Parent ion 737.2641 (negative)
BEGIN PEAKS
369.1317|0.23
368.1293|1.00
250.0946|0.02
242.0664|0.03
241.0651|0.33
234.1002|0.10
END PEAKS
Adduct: [2M-H]-
Formula: C16H23N3O5S
Precursor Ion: C32H45N6O10S2-
Fragments: 241.0651 C10H13N2O3S-
Groups: amide; phenol; tertiary amine; sulfonamide; benzene ring; morpholine; pyrrolidine
Smiles: CN1CCOC(C(=O)Nc2cc(S(=O)(=O)N3CCCC3)ccc2O)C1
Instrument: Bruker timsTOF Pro 2
Collision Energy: 60 eV
Ccs: 264.5
